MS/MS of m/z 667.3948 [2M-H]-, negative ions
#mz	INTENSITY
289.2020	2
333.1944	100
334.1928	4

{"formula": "C17H26N4O3", "fragments": "333.1944 C17H25N4O3-", "rdbe": "7", "instrument": "Bruker timsTOF Pro 2", "collision_energy": "20 eV", "ccs": "260.1"}
